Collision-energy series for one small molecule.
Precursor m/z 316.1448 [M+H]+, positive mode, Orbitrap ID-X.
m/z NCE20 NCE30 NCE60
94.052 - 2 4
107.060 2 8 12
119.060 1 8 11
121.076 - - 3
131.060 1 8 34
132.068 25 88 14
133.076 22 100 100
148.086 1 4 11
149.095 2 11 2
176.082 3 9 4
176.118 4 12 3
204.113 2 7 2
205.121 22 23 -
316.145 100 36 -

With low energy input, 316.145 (C17H19FN3O2+) is the prominent product ion; with high energy input, 133.076 (C8H9N2+) is.
Label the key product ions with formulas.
205.121 C11H15N3O+, 176.118 C10H14N3+, 149.095 C8H11N3+, 148.086 C8H10N3+, 133.076 C8H9N2+, 132.068 C8H8N2+, 131.060 C8H7N2+, 119.060 C7H7N2+
Elemental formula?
C17H18FN3O2
SMILES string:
CC(Oc1ccccc1F)C(=O)NC1CN(c2ccccn2)C1
